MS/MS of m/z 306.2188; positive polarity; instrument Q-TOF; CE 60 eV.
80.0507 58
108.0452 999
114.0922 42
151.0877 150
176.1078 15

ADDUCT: [M+H]+
FORMULA: C17H27N3O2
PRECURSOR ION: C17H28N3O2+
FRAGMENTS: 151.0877 C8H11N2O+, 114.0922 C6H12NO+, 108.0452 C6H6NO+, 80.0507 C5H6N+
SMILES: Cc1[nH]ccc1C(=O)N(CCN1CCOCC1)C1CCCC1
NAME: N-cyclopentyl-2-methyl-N-[2-(morpholin-4-yl)ethyl]-1H-pyrrole-3-carboxamide
